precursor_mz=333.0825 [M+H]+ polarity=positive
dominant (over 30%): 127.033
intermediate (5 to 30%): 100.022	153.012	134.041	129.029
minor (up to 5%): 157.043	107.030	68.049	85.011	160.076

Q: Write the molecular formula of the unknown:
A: C15H13FN4O2S
Q: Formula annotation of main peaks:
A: 157.043 C6H9N2OS+; 134.041 C8H5FN+; 127.033 C5H7N2S+
Q: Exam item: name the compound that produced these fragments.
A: 1-[(5-cyano-2-fluorophenyl)methyl]-3-{4H,6H,7H-pyrano[4,3-d][1,3]thiazol-2-yl}urea
Q: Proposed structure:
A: N#Cc1ccc(F)c(CNC(=O)Nc2nc3c(s2)COCC3)c1
Q: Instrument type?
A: Bruker timsTOF Pro 2
Q: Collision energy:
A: 60 eV
Q: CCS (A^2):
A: 183.9
